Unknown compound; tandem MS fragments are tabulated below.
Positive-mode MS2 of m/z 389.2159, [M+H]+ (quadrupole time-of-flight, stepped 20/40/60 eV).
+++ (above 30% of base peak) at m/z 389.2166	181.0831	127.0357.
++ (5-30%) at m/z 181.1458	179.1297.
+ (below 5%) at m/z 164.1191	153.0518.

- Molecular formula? C21H26F2N4O
- Report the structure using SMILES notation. n1c(C2CCN(C(=O)C3(c4cc(F)cc(F)c4)CCCC3)CC2)n[nH]c1CC
- Best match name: 1-[1-(3,5-difluorophenyl)cyclopentanecarbonyl]-4-(5-ethyl-1H-1,2,4-triazol-3-yl)piperidine
